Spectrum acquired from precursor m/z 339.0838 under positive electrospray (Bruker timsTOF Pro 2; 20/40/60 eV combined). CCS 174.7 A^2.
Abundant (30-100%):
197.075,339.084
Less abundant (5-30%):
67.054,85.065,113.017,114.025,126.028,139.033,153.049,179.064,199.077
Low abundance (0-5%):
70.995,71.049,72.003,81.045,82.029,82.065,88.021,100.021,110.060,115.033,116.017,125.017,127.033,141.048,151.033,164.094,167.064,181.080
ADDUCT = [M+H]+
PRECURSOR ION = C15H19N2O3S2+
FRAGMENTS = 197.075 C9H13N2OS+, 179.064 C9H11N2S+, 153.049 C7H9N2S+, 139.033 C6H7N2S+, 114.025 C4H6N2S+, 113.017 C4H5N2S+, 85.065 C5H9O+, 67.054 C5H7+
FORMULA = C15H18N2O3S2
GROUPS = aniline nitrogen, benzene ring, thiazole
NAME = 4-[(benzenesulfonyl)methyl]-N-[(oxolan-2-yl)methyl]-1,3-thiazol-2-amine
SMILES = s1cc(CS(=O)(=O)c2ccccc2)nc1NCC1CCCO1
